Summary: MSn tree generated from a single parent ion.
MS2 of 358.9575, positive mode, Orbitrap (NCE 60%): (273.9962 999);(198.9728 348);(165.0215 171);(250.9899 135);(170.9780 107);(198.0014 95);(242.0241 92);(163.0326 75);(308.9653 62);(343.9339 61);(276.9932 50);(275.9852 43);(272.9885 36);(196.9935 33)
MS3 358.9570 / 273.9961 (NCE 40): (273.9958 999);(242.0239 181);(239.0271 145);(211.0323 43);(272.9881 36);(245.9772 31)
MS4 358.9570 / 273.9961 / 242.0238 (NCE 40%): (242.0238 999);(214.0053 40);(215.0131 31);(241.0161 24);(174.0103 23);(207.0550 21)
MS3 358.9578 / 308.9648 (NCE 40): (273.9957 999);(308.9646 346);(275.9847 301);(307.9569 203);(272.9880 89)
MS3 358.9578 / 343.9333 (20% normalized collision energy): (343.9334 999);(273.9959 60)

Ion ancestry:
C14H10Cl3N2OS+, minus CH3Cl2 gives C13H7ClN2OS+, minus S gives C13H7ClN2O+
C14H10Cl3N2OS+, minus CH3Cl gives C13H7Cl2N2OS+
C14H10Cl3N2OS+, minus CH3 gives C13H7Cl3N2OS+
ADDUCT: [M+H]+
FORMULA: C14H9Cl3N2OS
NAME: Triclabendazole
SMILES: CSc1nc2cc(Oc3cccc(Cl)c3Cl)c(Cl)cc2[nH]1
